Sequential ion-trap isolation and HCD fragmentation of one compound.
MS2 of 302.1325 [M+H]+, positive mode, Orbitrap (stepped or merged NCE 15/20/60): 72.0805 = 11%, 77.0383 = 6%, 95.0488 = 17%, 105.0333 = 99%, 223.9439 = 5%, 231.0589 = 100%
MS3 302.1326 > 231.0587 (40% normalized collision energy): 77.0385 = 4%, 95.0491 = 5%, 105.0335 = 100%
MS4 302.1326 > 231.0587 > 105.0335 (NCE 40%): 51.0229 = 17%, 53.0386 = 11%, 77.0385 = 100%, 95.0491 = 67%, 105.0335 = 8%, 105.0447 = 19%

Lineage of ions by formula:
C16H20N3OS+ -(C4H9N)-> C12H11N2OS+ -(C5H6N2S)-> C7H5O+
{"formula": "C16H19N3OS", "smiles": "Cc1nc(NC(=O)c2ccccc2)sc1CN1CCCC1"}
